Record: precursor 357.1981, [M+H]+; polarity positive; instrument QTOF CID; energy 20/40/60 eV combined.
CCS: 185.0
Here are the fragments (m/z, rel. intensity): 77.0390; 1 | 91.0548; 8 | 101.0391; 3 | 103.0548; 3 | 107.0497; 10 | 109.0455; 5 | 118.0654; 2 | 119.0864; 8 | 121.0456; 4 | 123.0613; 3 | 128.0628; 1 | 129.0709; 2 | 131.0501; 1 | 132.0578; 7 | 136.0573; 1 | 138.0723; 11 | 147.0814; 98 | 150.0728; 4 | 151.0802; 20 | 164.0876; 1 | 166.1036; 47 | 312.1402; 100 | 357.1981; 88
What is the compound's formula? C21H25FN2O2. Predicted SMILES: CN(C)CC(NC(=O)C1CCCc2c(O)cccc21)c1ccc(F)cc1.
